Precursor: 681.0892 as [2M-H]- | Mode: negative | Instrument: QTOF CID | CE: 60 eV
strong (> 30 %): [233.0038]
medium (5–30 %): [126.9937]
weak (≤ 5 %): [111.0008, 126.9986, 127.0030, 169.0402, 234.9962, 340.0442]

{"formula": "C15H16ClNO4S", "groups": "phenol; aniline nitrogen; sulfonamide; benzene ring; aryl chloride", "smiles": "CCCOc1cc(S(=O)(=O)Nc2ccccc2O)ccc1Cl"}
